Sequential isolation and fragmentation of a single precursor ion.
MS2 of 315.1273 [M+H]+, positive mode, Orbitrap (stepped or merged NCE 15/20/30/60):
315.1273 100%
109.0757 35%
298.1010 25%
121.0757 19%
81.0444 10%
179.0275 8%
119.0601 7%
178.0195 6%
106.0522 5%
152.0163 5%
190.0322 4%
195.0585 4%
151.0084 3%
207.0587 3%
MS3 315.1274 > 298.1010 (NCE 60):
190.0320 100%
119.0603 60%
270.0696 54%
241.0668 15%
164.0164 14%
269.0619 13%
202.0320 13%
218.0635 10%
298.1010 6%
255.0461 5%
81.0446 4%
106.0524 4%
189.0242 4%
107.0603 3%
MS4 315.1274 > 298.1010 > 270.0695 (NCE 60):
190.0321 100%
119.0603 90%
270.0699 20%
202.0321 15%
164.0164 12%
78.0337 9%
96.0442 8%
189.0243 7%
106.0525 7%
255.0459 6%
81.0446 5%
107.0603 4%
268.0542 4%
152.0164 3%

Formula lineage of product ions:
C16H19N4OS+ -(H3N)-> C16H16N3OS+ -(C2H4)-> C14H12N3OS+
Question: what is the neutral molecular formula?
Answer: C16H18N4OS
Question: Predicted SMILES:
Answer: CCOc1ccc2nc(N3CC(Cn4ccnc4)C3)sc2c1
